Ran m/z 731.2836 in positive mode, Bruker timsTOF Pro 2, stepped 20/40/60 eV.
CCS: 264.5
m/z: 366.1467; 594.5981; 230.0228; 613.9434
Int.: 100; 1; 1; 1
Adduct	[2M+H]+
Neutral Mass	365.1376
Formula	C20H19N3O4
Precursor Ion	C40H39N6O8+
Fragments	366.1467 C20H20N3O4+
Smiles	Cn1c(=O)oc2c(C(=O)Nc3cccc(N4CCCCC4=O)c3)cccc21
